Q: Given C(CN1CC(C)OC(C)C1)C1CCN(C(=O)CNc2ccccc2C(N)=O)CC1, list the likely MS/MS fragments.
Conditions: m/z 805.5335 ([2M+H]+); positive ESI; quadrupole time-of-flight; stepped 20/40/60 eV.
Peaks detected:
```
Masse 134.063 Int. 9
Masse 225.197 Int. 7 (C13H25N2O+)
Masse 253.192 Int. 3 (C14H25N2O2+)
Masse 271.145 Int. 38 (C16H19N2O2+)
Masse 386.246 Int. 19 (C22H32N3O3+)
Masse 403.271 Int. 100 (C22H35N4O3+)
```
